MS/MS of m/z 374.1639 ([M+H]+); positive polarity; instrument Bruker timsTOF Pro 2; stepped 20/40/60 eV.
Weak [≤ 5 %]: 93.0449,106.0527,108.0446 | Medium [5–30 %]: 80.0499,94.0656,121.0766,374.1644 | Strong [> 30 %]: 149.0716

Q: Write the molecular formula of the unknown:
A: C20H24ClN3O2
Q: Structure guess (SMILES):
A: Cn1cc(C(=O)NCC2(c3cccc(Cl)c3)CCOCC2)c(C2CC2)n1
